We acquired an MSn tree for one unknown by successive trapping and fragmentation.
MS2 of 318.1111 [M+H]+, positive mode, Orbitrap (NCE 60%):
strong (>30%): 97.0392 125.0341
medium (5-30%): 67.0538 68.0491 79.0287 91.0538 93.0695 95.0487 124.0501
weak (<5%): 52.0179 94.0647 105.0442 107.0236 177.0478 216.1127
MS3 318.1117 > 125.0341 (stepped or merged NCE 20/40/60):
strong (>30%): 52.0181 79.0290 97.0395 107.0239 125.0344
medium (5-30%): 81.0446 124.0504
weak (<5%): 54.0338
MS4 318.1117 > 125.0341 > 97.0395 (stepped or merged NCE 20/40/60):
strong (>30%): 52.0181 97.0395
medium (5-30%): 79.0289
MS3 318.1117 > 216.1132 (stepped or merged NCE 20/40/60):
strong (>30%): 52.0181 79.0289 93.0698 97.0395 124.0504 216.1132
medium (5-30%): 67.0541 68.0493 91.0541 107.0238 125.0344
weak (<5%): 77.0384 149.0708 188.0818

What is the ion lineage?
C15H17ClN5O+ -(C3H3ClN2)-> C12H14N3O+
{"formula": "C15H16ClN5O", "smiles": "O=C(c1cnccn1)N1C2CCC1CC(n1cc(Cl)cn1)C2"}
